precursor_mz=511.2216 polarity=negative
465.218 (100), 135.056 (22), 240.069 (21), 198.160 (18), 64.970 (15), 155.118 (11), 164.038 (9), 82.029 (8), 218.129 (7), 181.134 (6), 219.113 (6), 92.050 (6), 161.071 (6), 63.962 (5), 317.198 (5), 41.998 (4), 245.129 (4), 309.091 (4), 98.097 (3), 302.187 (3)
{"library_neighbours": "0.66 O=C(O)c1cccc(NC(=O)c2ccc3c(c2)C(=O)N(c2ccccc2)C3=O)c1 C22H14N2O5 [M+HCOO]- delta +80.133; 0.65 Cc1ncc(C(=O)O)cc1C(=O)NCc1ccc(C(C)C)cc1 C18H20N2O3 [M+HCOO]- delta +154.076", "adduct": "[M+HCOO]-", "formula": "C22H34N4O5S", "fragments": "465.218 C22H33N4O5S-, 240.069 C11H14NO3S-, 198.160 C10H20N3O-, 164.038 C5H10NO3S-, 155.118 C8H15N2O-, 135.056 C7H7N2O-, 82.029 C4H4NO-, 64.970 HO2S-", "neutral_losses": "CH2O2 (formic acid from the adduct) to 465.218", "smiles": "CCC(C)NC(=O)CN1CCN(C(=O)c2ccc(S(=O)(=O)NCC3CCCO3)cc2)CC1", "instrument": "Orbitrap ID-X", "collision_energy": "stepped or merged NCE 15/20/60"}
